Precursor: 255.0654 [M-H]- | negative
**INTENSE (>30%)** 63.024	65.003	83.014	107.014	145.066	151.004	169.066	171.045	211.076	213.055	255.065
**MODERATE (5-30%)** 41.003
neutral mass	256.0736
formula	C15H12O4
fragments	213.055 C13H9O3-; 211.076 C14H11O2-; 169.066 C12H9O-; 151.004 C7H3O4-; 107.014 C6H3O2-; 63.024 C5H3-; 41.003 C2HO-
class	Phenylpropanoids and polyketides > Flavonoids > Flavans
smiles	O=C1CC(c2ccccc2)Oc2cc(O)cc(O)c21
instrument	Orbitrap ID-X
collision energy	NCE 45%
